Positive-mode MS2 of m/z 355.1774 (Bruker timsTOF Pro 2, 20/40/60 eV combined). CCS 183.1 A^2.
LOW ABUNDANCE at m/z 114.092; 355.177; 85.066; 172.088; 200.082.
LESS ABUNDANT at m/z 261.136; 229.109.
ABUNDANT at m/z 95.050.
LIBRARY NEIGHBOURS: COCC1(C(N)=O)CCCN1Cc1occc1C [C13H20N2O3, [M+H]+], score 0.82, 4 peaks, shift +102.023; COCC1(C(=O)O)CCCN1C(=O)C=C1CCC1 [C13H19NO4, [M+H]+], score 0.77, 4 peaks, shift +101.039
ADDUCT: [M+H]+
CANDIDATE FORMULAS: C19H22N4O3 (+2.6 ppm), C19H22F4N2 (-5.0 ppm), C13H27ClN4O5 (+8.8 ppm); 50 CHNOPSFCl formulas within 10 ppm
FORMULA: C19H22N4O3
PRECURSOR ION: C19H23N4O3+
SMILES: COC1(c2nc(-c3ccccn3)no2)CCN(Cc2ccc(C)o2)CC1
